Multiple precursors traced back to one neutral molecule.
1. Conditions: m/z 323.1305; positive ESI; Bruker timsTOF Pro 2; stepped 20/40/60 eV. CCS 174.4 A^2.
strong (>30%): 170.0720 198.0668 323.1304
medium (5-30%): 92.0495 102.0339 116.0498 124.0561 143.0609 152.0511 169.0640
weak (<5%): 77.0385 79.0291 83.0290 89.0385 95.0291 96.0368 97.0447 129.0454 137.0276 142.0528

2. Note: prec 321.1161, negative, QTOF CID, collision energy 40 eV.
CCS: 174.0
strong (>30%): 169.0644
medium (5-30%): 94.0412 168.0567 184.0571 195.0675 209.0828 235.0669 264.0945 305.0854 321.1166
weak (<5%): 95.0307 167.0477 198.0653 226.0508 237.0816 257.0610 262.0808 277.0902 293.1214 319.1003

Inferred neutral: 322.1232 from 323.1305 as [M+H]+; 322.1234 from 321.1161 as [M-H]-
Formula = C18H15FN4O
Fragments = from the [M-H]- precursor, 305.0854 C17H10FN4O-; 209.0828 C12H9N4-; 195.0675 C11H7N4-; 168.0567 C10H6N3-; 94.0412 C4H4N3-
Smiles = CN(C(=O)c1cccc(Nc2cnccn2)c1)c1ccc(F)cc1
